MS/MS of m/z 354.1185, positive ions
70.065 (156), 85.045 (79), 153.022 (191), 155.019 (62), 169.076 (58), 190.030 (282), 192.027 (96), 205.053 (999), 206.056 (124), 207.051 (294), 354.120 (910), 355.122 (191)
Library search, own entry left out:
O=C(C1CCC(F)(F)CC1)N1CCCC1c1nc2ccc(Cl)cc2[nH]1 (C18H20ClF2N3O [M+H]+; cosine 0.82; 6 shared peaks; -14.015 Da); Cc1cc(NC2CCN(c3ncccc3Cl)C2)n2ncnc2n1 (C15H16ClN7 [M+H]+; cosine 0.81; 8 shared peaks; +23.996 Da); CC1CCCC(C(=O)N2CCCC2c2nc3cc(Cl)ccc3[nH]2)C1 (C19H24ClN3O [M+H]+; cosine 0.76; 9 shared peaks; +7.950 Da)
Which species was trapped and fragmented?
[M+H]+
So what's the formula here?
C17H18ClF2N3O
Parent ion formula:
C17H19ClF2N3O+
Which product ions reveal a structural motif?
70.065 = pyrrolinium (proline/pyrrolidine immonium)
How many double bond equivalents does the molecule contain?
9
Identify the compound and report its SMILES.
O=C(C1CCC(F)(F)C1)N1CCCC1c1nc2cc(Cl)ccc2[nH]1
Instrument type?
Bruker timsTOF Pro 2
Collision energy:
stepped 20/40/60 eV
CCS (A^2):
185.1
